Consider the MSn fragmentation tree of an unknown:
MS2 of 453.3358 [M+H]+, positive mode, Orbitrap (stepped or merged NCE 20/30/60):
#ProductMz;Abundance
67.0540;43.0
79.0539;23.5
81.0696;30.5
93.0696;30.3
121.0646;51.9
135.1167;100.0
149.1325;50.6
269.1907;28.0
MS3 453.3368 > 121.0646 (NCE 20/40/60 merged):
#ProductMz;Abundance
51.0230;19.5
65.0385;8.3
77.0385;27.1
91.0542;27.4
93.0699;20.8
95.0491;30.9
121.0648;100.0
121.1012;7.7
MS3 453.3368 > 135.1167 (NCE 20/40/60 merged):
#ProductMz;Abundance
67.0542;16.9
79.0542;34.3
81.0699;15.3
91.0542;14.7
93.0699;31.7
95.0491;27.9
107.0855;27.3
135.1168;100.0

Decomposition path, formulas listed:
C30H45O3+ -(C22H36O2)-> C8H9O+
C30H45O3+ -(C20H30O3)-> C10H15+
Formula	C30H44O3
Class	Lipids and lipid-like molecules > Steroids and steroid derivatives > Steroid esters
Smiles	C=CCCCCCCCCC(=O)OC1CCC2C3CCC4=CC(=O)C=CC4(C)C3CCC12C
Name	Boldenone undecylenate
